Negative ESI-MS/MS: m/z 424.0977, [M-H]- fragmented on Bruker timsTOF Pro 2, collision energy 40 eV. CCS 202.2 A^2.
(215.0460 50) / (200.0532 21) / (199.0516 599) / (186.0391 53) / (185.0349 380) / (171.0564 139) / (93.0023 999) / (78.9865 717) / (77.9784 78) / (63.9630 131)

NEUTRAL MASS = 425.1045
CANDIDATE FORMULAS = C19H13F2N7O3 (+0.4 ppm), C21H19N3O5S (+1.0 ppm), C25H11N7O (+5.8 ppm), C19H18F3N3O3S (+6.8 ppm); 224 CHNOPSFCl formulas within 10 ppm
FORMULA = C21H19N3O5S
SMILES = CS(=O)(=O)CC(NC(=O)Cn1cnc2c(oc3ccccc32)c1=O)c1ccccc1
